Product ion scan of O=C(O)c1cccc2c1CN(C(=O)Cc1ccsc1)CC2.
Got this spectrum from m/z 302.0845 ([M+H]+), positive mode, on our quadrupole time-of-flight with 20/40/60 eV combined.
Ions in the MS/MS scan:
# dominant (over 30%)
160.0765 [C10H10NO+]
# intermediate (5 to 30%)
302.0849 [C16H16NO3S+]	284.0744 [C16H14NO2S+]	178.0873 [C10H12NO2+]	115.0551 [C9H7+]	97.0114 [C5H5S+]
# minor (up to 5%)
117.0581 [C8H7N+]	105.0704 [C8H9+]
